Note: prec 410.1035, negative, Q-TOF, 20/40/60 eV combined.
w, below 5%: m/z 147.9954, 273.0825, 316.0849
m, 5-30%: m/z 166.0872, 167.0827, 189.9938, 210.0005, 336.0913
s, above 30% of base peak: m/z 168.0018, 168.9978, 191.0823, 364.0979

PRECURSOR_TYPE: [M+HCOO]-. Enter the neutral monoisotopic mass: 365.1055. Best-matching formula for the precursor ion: C17H18ClFN5O4-. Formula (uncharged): C16H17ClFN5O2. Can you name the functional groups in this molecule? amide; benzene ring; aryl fluoride; aryl chloride. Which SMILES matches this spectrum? NC(=O)C1(NC(=O)c2cn(-c3cccc(Cl)c3F)nn2)CCCCC1.
